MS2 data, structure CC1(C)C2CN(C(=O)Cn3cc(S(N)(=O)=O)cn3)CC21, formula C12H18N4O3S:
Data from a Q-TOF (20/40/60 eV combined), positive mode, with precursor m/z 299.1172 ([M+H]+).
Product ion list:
- 160.018;1.00
- 217.040;0.74 <C6H9N4O3S+>
- 282.091;0.30 <C12H16N3O3S+>
- 299.118;0.16 <C12H19N4O3S+>
- 95.086;0.10 <C7H11+>
- 188.013;0.06 <C5H6N3O3S+>
- 200.013;0.05 <C6H6N3O3S+>
